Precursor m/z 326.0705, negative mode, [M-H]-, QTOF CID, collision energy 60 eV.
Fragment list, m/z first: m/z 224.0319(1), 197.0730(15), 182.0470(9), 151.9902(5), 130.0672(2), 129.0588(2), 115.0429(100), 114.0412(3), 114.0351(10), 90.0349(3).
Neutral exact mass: 327.0775
Ion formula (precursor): C17H13ClN3O2-
Precursor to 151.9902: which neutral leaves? C10H10N2O
Anyone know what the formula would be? C17H14ClN3O2
RDBE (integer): 12
Identify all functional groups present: amide, benzene ring, indole, aryl chloride
Connectivity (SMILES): N(C(=O)c1cccc2c1ccn2C)c1ccc(Cl)c(C(N)=O)c1
Identified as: N-(3-carbamoyl-4-chlorophenyl)-1-methyl-1H-indole-4-carboxamide
